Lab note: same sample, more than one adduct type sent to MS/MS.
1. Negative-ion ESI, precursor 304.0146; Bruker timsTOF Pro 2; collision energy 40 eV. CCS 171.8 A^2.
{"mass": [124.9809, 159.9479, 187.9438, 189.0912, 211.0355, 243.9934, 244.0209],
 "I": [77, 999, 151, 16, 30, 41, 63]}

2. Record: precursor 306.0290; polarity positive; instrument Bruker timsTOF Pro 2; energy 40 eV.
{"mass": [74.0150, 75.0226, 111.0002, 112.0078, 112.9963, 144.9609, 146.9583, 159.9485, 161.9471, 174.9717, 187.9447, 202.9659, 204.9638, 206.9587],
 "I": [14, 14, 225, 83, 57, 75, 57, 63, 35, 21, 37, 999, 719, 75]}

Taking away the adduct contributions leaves 305.0219 from 304.0146 as [M-H]-, 305.0217 from 306.0290 as [M+H]+.
Q: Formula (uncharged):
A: C12H13Cl2NO4
Q: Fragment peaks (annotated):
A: from the [M-H]- precursor, 243.9934 C10H8Cl2NO2-; 187.9438 C7H2Cl2O2-; 159.9479 C6H2Cl2O-; 124.9809 C6H2ClO-
Q: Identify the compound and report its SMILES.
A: COc1c(Cl)cc(C(=O)NC(C)(C)C(=O)O)cc1Cl
Q: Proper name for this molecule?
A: 2-[(3,5-dichloro-4-methoxyphenyl)formamido]-2-methylpropanoic acid
